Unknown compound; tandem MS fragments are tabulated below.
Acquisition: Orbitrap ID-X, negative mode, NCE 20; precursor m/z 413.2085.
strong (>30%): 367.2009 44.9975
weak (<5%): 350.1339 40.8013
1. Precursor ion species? [M+HCOO]-
2. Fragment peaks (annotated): 367.2009 C22H27N2O3-
3. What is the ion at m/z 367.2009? C22H27N2O3-
4. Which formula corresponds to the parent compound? C22H28N2O3
5. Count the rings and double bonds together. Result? 10
6. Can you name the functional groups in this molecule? amide; methoxy; benzene ring
7. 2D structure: COc1ccc(C(=O)NC(CC(C)C)C(=O)NCc2ccc(C)cc2)cc1
